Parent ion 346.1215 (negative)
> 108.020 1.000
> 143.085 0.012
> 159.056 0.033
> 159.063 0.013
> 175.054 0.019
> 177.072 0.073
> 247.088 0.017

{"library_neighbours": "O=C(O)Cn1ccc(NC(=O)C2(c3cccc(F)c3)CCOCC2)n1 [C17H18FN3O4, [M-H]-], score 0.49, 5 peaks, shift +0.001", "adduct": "[M-H]-", "candidate_formulas": "C17H18FN3O4 (+1.8 ppm), C12H22ClN7OS (-2.1 ppm), C12H19ClFN7O2 (+4.3 ppm), C13H27Cl2NO5 (+6.2 ppm), C10H23FN3O7P (+8.7 ppm); 73 CHNOPSFCl formulas within 10 ppm", "formula": "C17H18FN3O4", "precursor_ion": "C17H17FN3O4-", "name": "2-{3-[4-(4-fluorophenyl)oxane-4-amido]-1H-pyrazol-1-yl}acetic acid", "smiles": "O=C(O)Cn1ccc(NC(=O)C2(c3ccc(F)cc3)CCOCC2)n1", "instrument": "Bruker timsTOF Pro 2", "collision_energy": "60 eV", "ccs": "179.9"}
